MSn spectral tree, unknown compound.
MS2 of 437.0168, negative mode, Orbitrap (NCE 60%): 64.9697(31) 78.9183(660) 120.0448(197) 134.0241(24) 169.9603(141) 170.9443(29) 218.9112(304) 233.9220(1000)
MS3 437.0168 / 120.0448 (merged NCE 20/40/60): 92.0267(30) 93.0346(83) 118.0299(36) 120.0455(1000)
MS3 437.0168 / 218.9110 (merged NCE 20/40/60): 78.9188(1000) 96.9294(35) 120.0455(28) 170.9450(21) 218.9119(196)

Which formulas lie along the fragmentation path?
C18H18BrN2O4S-, minus C11H12BrNO3S gives C7H6NO-
C18H18BrN2O4S-, minus C12H14N2O2 gives C6H4BrO2S-
How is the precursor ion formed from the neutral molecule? [M-H]-. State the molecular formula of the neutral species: C18H19BrN2O4S. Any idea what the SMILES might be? COc1ccc(N2CC(CNS(=O)(=O)c3ccc(Br)cc3)CC2=O)cc1.
